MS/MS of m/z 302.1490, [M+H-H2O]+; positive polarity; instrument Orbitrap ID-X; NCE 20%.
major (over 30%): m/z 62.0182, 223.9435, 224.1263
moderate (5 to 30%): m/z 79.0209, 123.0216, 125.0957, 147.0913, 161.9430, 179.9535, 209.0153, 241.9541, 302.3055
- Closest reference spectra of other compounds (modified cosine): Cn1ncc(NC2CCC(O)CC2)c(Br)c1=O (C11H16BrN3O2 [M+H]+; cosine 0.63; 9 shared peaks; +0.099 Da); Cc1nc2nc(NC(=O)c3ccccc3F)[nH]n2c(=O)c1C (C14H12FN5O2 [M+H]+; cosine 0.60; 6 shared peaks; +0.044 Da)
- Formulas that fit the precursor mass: C17H22FN3S (+1.4 ppm), C14H23F2N3OS (-2.2 ppm), C16H21N3O4 (-2.9 ppm), C15H24F2NO2P (+3.2 ppm); 15 CHNOPSFCl formulas within 5 ppm
- What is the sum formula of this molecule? C16H21N3O4
